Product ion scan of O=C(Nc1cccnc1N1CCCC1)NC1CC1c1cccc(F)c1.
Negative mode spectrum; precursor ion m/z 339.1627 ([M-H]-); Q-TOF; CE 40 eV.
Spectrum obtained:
mid-size peaks | 95.031 [C6H4F-]; 118.041 [C6H4N3-]; 134.071 [C7H8N3-]; 148.057 [C9H7FN-]; 160.089
big peaks | 162.104 [C9H12N3-]
CCS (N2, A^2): 199.2
